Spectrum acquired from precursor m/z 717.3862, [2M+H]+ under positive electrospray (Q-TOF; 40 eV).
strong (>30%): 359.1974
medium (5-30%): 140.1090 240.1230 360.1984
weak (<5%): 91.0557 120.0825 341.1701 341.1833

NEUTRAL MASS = 358.1893
FORMULA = C20H26N2O4
PRECURSOR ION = C40H53N4O8+
DIAGNOSTIC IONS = 91.0557 = benzyl/tropylium
RDBE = 9
GROUPS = carboxylic acid, amide, lactam, benzene ring, piperidine
SMILES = C1C(CCC(=O)O)CCCN1C(=O)C1CC(=O)N(Cc2ccccc2)C1
